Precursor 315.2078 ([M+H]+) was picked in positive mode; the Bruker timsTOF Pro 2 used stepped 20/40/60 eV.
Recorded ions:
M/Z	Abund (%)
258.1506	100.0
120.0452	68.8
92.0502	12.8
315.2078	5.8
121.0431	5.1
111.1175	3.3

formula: C19H26N2O2
smiles: CC1(C)CCC(C(=O)Nc2ccc(C(=O)NC3CC3)cc2)CC1
